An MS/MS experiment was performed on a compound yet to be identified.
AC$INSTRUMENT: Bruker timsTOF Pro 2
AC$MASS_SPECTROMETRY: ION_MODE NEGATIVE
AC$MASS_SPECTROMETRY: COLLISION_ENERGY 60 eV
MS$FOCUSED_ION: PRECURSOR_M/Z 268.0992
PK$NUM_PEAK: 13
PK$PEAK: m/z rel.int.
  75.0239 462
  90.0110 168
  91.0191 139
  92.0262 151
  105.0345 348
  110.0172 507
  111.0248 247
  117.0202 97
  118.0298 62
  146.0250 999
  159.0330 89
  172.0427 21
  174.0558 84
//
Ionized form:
[M-H]-
Determine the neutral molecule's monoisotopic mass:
269.1063
Any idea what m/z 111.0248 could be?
C6H4FO-
Which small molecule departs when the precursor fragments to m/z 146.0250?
C5H11FO2
Which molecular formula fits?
C13H16FNO4
Output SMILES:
COc1ccc(C(=O)NC(C(=O)O)C(C)C)c(F)c1
